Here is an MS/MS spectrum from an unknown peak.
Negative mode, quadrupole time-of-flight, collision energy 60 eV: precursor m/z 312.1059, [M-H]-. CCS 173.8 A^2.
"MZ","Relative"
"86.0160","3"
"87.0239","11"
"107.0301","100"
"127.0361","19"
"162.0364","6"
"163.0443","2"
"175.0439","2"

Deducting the [M-H]- adduct from the precursor gives 312.1059 + 1.0073 = 313.1132 Da.
Formula: C15H17F2NO4, +2.0 ppm, RDBE 7 (one of 43 candidates at 10 ppm).
Main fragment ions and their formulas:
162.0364 C9H5FNO-, loss of C6H11FO3
127.0361 C7H5F2-, loss of C8H11NO4
107.0301 C7H4F-, loss of C8H12FNO4
87.0239 C7H3-, loss of C8H13F2NO4
Candidate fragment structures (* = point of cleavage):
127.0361 *c1cc(F)c(C)cc1F
So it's Cc1cc(F)c(C(=O)N(CC(=O)O)C2CCOCC2)cc1F, which fits C15H17F2NO4.
